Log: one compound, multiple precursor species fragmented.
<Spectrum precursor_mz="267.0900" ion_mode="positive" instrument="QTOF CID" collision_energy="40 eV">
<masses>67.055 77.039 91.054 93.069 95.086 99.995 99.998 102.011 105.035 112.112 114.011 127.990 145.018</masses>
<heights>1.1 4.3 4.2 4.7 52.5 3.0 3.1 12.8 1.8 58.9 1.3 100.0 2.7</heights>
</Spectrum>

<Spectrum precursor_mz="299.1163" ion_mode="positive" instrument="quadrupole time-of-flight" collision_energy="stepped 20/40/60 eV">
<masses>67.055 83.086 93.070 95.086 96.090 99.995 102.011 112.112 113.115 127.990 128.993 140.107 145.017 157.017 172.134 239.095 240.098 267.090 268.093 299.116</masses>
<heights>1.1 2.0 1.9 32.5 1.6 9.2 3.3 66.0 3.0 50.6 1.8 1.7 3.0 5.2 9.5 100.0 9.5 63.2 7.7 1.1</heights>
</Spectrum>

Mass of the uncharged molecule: 298.1089 from 267.0900 as [M+H-CH3OH]+; 298.1090 from 299.1163 as [M+H]+.
Question: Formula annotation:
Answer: C14H19ClN2O3
Question: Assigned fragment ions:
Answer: from the [M+H-CH3OH]+ precursor, 127.990 C5H3ClNO+, 112.112 C7H14N+, 102.011 C4H5ClN+, 95.086 C7H11+, 93.069 C7H9+
Question: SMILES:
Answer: COC(=O)C1(CNC(=O)c2cc(Cl)c[nH]2)CCCCC1
